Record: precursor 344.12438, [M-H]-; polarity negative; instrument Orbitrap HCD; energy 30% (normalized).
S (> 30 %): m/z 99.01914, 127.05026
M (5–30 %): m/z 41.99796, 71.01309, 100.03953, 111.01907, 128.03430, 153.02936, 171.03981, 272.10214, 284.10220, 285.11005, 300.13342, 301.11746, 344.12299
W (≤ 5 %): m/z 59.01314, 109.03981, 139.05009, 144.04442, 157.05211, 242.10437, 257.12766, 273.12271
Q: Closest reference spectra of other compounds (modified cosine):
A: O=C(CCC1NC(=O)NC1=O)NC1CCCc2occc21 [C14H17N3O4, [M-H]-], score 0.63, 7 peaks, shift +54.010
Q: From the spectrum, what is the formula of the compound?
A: C17H19N3O5
Q: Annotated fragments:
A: 300.13342 C16H18N3O3-; 128.03430 C5H6NO3-; 127.05026 C5H7N2O2-; 111.01907 C4H3N2O2-; 99.01914 C3H3N2O2-
Q: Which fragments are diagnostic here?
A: 41.99796 = cyanate
Q: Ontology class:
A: Organoheterocyclic compounds / Azolidines
Q: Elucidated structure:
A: COc1ccc2[nH]cc(CCN3C(=O)NC(CCC(=O)O)C3=O)c2c1
